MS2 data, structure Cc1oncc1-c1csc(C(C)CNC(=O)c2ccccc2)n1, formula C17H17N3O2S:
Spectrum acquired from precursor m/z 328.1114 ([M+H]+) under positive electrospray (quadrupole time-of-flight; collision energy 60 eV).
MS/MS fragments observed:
M/Z	Relative intensity	Ion
77.040	1000	C6H5+
105.034	641	C7H5O+
85.011	288
138.038	275
164.041	156	C8H8N2S+
113.006	120
165.049	119	C8H9N2S+
112.022	99	C5H6NS+
70.996	87
98.006	87
152.054	60
207.059	58	C10H11N2OS+
163.087	57
96.999	41
97.012	39	C5H5S+
94.996	39	C5H3S+
Collision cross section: 177.4
